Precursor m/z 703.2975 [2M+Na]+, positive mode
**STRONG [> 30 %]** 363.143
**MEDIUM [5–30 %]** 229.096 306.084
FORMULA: C18H20N4O3
FRAGMENTS: 363.143 C18H20N4NaO3+; 306.084 C15H13N3NaO3+; 229.096 C11H14N2NaO2+
SMILES: COc1ccc(NC(=O)c2cc(C3CC3)[nH]n2)c(C(=O)NC2CC2)c1
INSTRUMENT: Bruker timsTOF Pro 2
COLLISION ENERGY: 60 eV
CCS: 272.8
